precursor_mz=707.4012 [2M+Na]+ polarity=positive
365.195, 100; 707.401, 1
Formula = C19H26N4O2
Instrument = Bruker timsTOF Pro 2
Collision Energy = 20 eV
Ccs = 259.7
